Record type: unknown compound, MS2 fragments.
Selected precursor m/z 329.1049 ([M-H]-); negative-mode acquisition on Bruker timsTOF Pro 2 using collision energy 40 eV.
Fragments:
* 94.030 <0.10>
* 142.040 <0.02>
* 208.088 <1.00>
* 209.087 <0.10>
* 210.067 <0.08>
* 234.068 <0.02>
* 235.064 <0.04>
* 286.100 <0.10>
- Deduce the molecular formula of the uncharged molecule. C19H14N4O2
- Connectivity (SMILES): O=C(Nc1nc2ccccc2n1-c1ccccc1)c1ccc(O)nc1
